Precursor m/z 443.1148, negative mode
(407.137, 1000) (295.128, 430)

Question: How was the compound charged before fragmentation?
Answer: [M+Cl]-
Question: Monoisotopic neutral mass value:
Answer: 408.1452
Question: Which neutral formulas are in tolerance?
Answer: C20H25ClN2O5 (+0.5 ppm), C21H21ClN6O (-2.8 ppm), C18H29FO5S2 (+3.3 ppm), C15H26Cl2F4N4 (-4.1 ppm), C13H22ClFN8O4 (+4.3 ppm); 85 CHNOPSFCl formulas within 5 ppm
Question: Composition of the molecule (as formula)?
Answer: C20H25ClN2O5
Question: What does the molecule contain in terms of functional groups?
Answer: ester, methoxy, primary amine, benzene ring, aryl chloride
Question: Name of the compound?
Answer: Levamlodipine
Question: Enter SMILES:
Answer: C(OCCN)C1=C(C(=O)OCC)C(c2ccccc2Cl)C(C(=O)OC)=C(C)N1
Question: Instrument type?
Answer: Orbitrap ID-X
Question: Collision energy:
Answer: 20% (normalized)
